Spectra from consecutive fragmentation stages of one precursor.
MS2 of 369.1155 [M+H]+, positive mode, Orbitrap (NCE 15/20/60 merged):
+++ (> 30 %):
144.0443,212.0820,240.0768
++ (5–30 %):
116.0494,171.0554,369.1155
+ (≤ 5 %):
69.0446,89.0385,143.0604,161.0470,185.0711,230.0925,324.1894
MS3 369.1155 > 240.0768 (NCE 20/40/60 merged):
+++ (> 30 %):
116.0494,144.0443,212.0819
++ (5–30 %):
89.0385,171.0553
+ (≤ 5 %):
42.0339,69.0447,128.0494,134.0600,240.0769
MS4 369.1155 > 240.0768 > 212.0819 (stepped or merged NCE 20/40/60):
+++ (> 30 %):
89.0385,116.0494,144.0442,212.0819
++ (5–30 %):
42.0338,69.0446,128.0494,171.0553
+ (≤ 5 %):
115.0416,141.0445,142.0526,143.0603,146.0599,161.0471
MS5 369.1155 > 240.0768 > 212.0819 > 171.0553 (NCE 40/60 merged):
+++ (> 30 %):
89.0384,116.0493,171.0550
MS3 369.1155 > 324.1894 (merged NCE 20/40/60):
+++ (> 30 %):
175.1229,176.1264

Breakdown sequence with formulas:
C19H15F2N4O2+ -(C6H5F2N)-> C13H10N3O2+ -(CO)-> C12H10N3O+ -(C2H3N)-> C10H7N2O+
Q: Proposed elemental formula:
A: C19H14F2N4O2
Q: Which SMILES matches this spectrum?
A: Cc1nnc(-c2cc3ccccc3n2CC(=O)Nc2ccc(F)cc2F)o1
